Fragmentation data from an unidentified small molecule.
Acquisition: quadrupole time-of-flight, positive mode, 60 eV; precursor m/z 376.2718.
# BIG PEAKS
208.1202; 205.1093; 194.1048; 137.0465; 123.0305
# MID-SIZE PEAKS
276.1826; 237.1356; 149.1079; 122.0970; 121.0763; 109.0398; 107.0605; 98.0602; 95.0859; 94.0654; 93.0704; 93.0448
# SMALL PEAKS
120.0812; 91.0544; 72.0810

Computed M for [M+H]+: 376.2718 - 1.0073 = 375.2645
Even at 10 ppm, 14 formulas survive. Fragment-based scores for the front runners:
C20H33N5O2 +2.9 ppm, 100%
C20H41NOS2 +4.2 ppm, 47%
C15H34ClN9 +5.2 ppm, 72%
C18H32F3N5 +9.4 ppm, 21%
Best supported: C20H33N5O2, mass error +2.9 ppm, RDBE 7.
Fragment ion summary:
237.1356 C11H17N4O2+, loss of C9H17N
208.1202 C9H14N5O+, loss of C11H20O
205.1093 C10H13N4O+, loss of C10H21NO
194.1048 C8H12N5O+, loss of C12H22O
122.0970 C8H12N+, loss of C12H22N4O2
121.0763 C7H9N2+, loss of C13H25N3O2
93.0704 C7H9+, loss of C13H25N5O2
Bond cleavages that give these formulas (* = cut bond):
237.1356 *C(=O)c1nnc(N2CCC(C)(COC)CC2)n1*
Taken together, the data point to COCC1(C)CCN(c2nnc(C(=O)N3CCCC3)n2CCC2CC2)CC1 (C20H33N5O2).
